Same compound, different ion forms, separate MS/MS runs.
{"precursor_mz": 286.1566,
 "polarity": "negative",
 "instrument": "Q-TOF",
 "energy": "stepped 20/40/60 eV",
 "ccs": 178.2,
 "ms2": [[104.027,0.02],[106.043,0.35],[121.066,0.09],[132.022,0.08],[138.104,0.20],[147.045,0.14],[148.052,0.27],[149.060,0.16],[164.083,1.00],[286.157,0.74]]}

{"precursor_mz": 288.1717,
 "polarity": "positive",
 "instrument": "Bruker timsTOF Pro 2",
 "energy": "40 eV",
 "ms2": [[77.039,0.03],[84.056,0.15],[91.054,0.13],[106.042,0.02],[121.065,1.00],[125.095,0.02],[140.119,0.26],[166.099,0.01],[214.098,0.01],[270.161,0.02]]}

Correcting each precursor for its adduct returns 287.1639 from 286.1566 as [M-H]-; 287.1644 from 288.1717 as [M+H]+.
- Give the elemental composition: C16H21N3O2
- Assign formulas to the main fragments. from the [M-H]- precursor, 164.083 C8H10N3O-, 149.060 C9H9O2-, 148.052 C7H6N3O-, 138.104 C7H12N3-, 106.043 C5H4N3-
- Chemical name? N-(3-tert-butyl-1H-pyrazol-5-yl)-2-(3-methoxyphenyl)acetamide
- Can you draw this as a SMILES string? COc1cccc(CC(=O)Nc2cc(C(C)(C)C)n[nH]2)c1
